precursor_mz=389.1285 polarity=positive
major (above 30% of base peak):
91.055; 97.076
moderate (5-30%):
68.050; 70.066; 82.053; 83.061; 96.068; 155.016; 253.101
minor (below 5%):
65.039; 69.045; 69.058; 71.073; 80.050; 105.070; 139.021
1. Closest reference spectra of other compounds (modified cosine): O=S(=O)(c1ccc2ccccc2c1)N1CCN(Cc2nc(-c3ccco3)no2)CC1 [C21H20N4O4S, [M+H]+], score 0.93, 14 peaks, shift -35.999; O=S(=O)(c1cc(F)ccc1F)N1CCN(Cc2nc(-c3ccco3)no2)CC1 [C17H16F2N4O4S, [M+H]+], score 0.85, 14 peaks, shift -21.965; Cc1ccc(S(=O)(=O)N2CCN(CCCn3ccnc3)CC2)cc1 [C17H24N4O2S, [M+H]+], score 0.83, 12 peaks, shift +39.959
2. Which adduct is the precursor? [M+H]+
3. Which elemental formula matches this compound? C18H20N4O4S
4. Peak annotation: 253.101 C12H17N2O2S+; 97.076 C5H9N2+; 96.068 C5H8N2+; 91.055 C7H7+; 83.061 C4H7N2+; 82.053 C4H6N2+; 70.066 C4H8N+; 68.050 C4H6N+
5. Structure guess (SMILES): Cc1ccc(S(=O)(=O)N2CCN(Cc3nc(-c4ccco4)no3)CC2)cc1
6. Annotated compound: 1-{[3-(furan-2-yl)-1,2,4-oxadiazol-5-yl]methyl}-4-(4-methylbenzenesulfonyl)piperazine
7. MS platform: Bruker timsTOF Pro 2
8. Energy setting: 60 eV
9. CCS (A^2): 194.3
